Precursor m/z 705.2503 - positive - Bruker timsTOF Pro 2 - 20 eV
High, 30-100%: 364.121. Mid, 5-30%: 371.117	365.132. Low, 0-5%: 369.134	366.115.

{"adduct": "[2M+Na]+", "neutral_mass": "341.1310", "formula": "C17H19N5OS", "precursor_ion": "C34H38N10NaO2S2+", "fragments": "364.121 C17H19N5NaOS+"}
